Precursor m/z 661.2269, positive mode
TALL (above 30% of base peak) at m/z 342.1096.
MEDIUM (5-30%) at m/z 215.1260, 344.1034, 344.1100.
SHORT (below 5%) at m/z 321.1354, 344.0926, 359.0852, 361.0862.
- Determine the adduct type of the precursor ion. [2M+Na]+
- Suggest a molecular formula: C15H18ClN5O
- Write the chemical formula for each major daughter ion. 215.1260 C10H16N4Na+
- What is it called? 4-chloro-N-methyl-N-[1-(pyridazin-3-yl)piperidin-3-yl]-1H-pyrrole-2-carboxamide
- Elucidated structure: CN(C(=O)c1cc(Cl)c[nH]1)C1CCCN(c2cccnn2)C1
- Instrument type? Bruker timsTOF Pro 2
- Collision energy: 40 eV
- CCS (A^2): 239.4
